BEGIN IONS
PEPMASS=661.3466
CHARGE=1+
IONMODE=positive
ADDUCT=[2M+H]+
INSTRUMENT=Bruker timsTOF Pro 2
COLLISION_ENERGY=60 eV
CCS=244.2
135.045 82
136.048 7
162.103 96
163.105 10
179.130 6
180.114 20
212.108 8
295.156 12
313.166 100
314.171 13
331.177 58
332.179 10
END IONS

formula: C17H22N4O3
diagnostic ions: 135.045 = methylenedioxybenzyl or methoxybenzoyl
groups: amide; alcohol; methoxy; benzene ring
smiles: COc1cccc(C(=O)NCC2CC(c3nncn3C)CC2O)c1
